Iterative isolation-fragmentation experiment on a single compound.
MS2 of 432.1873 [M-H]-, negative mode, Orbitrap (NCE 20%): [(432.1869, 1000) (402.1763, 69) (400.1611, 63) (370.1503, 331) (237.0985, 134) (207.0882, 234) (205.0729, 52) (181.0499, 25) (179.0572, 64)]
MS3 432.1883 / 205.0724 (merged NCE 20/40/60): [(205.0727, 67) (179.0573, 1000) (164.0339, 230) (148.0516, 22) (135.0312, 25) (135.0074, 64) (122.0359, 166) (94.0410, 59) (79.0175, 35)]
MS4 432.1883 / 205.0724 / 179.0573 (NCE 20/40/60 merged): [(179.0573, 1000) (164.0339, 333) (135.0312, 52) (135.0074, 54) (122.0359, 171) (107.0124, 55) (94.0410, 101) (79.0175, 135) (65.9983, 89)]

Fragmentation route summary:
C20H26N5O6-, minus C11H17NO4 gives C9H9N4O2-, minus C2H2 gives C7H7N4O2-
MolecularFormula: C20H27N5O6. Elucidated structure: Cn1c(=O)c2c(nc(NC(CO)c3ccc(OC)c(OC)c3)n2CCOC)n(C)c1=O. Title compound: Sdz mks 492.
